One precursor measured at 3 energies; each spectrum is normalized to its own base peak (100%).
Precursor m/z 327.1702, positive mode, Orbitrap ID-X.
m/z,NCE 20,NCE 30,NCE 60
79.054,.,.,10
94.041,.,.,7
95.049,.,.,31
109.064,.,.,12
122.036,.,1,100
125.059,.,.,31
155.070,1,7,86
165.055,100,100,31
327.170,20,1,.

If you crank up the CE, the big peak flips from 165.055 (C9H9O3+) to 122.036 (C7H6O2+).
Which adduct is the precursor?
[M+H]+
Elemental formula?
C19H22N2O3
Please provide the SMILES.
O=C(c1cc(OC)cc(OC)c1)N1CCC(Nc2ccccc2)C1
